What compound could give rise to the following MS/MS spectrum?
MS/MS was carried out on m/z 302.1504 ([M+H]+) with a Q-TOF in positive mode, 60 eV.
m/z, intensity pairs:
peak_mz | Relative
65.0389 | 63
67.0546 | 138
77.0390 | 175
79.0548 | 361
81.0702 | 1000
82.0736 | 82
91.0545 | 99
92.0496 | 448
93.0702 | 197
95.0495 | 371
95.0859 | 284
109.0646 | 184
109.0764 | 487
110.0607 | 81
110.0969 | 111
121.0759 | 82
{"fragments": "109.0764 C6H9N2+, 109.0646 C7H9O+, 95.0859 C7H11+, 95.0495 C6H7O+, 93.0702 C7H9+, 92.0496 C6H6N+, 81.0702 C6H9+, 79.0548 C6H7+", "formula": "C16H19N3O3", "rdbe": "9", "smiles": "Cc1ccc(NC(=O)CN2C(=O)C3CCCCC3C2=O)nc1"}
